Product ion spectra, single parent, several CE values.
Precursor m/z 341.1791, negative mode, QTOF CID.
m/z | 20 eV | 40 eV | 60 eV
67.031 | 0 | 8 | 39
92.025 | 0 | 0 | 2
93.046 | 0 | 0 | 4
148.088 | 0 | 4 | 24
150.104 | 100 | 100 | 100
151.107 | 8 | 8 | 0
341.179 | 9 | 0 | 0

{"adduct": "[M-H]-", "fragments": "150.104 C8H12N3-; 148.088 C8H10N3-", "formula": "C19H23FN4O", "smiles": "O=C(NCC1(c2cccc(F)c2)CC1)N1CCCCC1c1cc[nH]n1"}
